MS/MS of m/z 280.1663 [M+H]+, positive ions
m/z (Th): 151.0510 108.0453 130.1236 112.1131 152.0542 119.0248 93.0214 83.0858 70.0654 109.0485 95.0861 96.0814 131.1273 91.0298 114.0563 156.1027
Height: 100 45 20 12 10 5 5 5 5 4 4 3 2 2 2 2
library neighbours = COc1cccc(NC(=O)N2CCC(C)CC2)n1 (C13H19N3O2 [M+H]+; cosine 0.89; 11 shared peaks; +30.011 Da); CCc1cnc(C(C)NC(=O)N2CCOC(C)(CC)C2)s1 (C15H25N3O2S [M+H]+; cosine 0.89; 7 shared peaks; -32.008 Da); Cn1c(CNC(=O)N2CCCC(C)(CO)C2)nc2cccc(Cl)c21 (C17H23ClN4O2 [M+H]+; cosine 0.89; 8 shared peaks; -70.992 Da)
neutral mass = 279.1583
candidate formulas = C11H22FN3O4 (-1.5 ppm), C14H21N3O3 (+2.6 ppm), C13H26ClNO3 (-3.9 ppm), C12H18FN7 (-6.3 ppm); 11 CHNOPSFCl formulas within 10 ppm
formula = C14H21N3O3
precursor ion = C14H22N3O3+
fragments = 151.0510 C7H7N2O2+; 130.1236 C7H16NO+; 119.0248 C6H3N2O+; 112.1131 C7H14N+; 108.0453 C6H6NO+
rdbe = 6
groups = alcohol, methoxy, urea, pyridine, piperidine
smiles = COc1cccc(NC(=O)N2CCC(C)(CO)CC2)n1
instrument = Bruker timsTOF Pro 2
collision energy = 40 eV
ccs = 167.8
